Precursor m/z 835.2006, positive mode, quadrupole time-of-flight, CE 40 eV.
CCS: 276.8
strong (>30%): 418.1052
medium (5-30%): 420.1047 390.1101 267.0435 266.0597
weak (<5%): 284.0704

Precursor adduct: [2M+H]+. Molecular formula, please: C17H18F3N3O4S.
